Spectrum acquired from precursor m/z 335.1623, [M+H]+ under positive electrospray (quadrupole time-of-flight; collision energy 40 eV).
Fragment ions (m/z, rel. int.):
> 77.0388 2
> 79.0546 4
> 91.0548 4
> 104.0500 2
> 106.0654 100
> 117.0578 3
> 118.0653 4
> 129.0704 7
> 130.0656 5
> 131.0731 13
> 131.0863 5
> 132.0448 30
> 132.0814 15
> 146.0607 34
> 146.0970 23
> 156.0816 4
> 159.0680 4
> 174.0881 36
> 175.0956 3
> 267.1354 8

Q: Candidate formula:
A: C18H18N6O
Q: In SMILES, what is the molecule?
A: O=C(Nc1cccc(CNc2cncc(-n3cccn3)n2)c1)C1CC1
